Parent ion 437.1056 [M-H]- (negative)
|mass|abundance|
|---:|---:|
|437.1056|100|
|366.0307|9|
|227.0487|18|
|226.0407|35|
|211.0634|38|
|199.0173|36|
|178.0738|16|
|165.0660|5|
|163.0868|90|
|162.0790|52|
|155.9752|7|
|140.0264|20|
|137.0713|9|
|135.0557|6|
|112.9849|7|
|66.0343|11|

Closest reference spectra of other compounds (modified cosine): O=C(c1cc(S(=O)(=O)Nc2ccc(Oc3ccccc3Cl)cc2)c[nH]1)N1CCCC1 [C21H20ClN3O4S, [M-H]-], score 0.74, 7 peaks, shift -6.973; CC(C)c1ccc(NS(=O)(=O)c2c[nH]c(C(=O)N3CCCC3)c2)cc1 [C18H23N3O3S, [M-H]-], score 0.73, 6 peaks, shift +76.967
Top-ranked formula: C19H23ClN4O4S
Peak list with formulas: 366.0307 C15H13ClN3O4S-; 135.0557 C7H7N2O-; 66.0343 C4H4N-
Losses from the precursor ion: C4H9N (pyrrolidine) to 366.0307
Identity: N-(5-CHLORO-2-METHYLPHENYL)-2-[N-METHYL5-(PYRROLIDINE-1-CARBONYL)-1H-PYRROLE-3-SULFONAMIDO]ACETAMIDE
Proposed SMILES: Cc1ccc(Cl)cc1NC(=O)CN(C)S(=O)(=O)c1c[nH]c(C(=O)N2CCCC2)c1
Instrument: Orbitrap ID-X
Which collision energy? NCE 20/45/60 merged
